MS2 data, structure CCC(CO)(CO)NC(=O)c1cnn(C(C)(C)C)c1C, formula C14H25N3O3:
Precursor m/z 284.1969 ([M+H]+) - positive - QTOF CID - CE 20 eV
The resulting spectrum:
strong (>30%): 109.040 165.103 228.135
medium (5-30%): 102.092 210.125 284.197
weak (<5%): 120.102 266.187
Collision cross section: 172.3
